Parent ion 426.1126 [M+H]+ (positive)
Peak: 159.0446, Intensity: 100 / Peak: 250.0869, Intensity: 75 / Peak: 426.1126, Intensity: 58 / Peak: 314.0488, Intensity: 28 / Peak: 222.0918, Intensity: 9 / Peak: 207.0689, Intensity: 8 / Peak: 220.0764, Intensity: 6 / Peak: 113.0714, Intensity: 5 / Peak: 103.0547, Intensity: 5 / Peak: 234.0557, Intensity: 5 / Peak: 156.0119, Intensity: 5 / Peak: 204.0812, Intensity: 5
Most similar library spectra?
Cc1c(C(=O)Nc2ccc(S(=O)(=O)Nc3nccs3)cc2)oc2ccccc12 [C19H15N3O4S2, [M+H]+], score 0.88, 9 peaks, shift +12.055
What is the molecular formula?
C21H19N3O5S
Q: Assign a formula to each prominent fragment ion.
314.0488 C16H12NO4S+; 250.0869 C16H12NO2+; 234.0557 C15H8NO2+; 222.0918 C15H12NO+; 220.0764 C15H10NO+; 159.0446 C10H7O2+; 113.0714 C5H9N2O+; 103.0547 C8H7+
Elucidated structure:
Cc1noc(NS(=O)(=O)c2ccc(NC(=O)c3oc4ccccc4c3C)cc2)c1C
Identify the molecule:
N-{4-[(3,4-dimethyl-1,2-oxazol-5-yl)sulfamoyl]phenyl}-3-methyl-1-benzofuran-2-carboxamide
MS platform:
Bruker timsTOF Pro 2
Collision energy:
stepped 20/40/60 eV
CCS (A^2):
196.9
